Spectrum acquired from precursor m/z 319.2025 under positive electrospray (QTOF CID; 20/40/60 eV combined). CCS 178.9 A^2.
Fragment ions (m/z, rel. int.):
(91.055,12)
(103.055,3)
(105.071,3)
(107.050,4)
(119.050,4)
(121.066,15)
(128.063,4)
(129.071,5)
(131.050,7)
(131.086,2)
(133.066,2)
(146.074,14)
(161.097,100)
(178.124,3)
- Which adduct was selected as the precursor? [M+H]+
- Exact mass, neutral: 318.1943
- Formula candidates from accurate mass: C15H27FN2O4 (-0.8 ppm), C16H31O4P (-2.4 ppm), C18H26N2O3 (+2.8 ppm), C13H26F4N2O2 (+6.9 ppm); 18 CHNOPSFCl formulas within 10 ppm
- Give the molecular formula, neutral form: C18H26N2O3
- List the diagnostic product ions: 91.055 = benzyl/tropylium
- Structure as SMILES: COc1ccc(C(NC(=O)NCC2CCCOC2)C2CC2)cc1
